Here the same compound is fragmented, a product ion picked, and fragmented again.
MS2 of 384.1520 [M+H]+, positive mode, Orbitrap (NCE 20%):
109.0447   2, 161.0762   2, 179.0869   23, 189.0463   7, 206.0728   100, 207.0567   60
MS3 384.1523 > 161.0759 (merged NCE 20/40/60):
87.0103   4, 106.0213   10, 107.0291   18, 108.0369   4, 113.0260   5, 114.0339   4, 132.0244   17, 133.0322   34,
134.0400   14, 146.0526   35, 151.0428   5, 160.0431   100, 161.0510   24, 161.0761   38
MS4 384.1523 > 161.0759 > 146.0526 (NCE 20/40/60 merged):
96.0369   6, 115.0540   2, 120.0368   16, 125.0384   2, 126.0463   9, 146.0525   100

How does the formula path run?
C21H20F2N3O2+ -(C10H10FN3O2)-> C11H10F+ -(CH3)-> C10H7F+
Formula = C21H19F2N3O2
Smiles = c1cc(C(=O)NC2(c3ccc(F)cc3)CCOCC2)nn1-c1ccccc1F
